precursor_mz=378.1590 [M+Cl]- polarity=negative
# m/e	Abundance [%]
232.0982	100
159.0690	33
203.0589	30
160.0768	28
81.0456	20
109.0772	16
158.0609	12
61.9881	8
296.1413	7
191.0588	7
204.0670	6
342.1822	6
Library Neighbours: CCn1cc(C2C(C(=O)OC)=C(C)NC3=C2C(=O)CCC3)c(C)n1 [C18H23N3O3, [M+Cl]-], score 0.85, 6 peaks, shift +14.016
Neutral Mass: 343.1896
Formula: C19H25N3O3
Smiles: CCOC(=O)C1=C(C)NC2=C(C(=O)CCC2)C1c1cnn(CC)c1C
Instrument: Orbitrap ID-X
Collision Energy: NCE 60%
